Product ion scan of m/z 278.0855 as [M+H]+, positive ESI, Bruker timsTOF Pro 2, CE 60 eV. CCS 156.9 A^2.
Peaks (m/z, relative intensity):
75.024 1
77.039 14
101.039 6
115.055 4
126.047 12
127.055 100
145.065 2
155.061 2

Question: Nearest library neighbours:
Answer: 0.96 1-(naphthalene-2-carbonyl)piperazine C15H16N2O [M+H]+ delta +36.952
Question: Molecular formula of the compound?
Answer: C14H15NO3S
Question: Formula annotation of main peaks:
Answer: 127.055 C10H7+; 126.047 C10H6+; 77.039 C6H5+
Question: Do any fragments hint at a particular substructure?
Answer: 77.039 = phenyl
Question: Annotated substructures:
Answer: alcohol; sulfonamide; benzene ring
Question: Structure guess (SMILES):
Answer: O=S(=O)(c1cccc2ccccc12)N1CC(CO)C1
Question: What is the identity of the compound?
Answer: [1-(naphthalene-1-sulfonyl)azetidin-3-yl]methanol
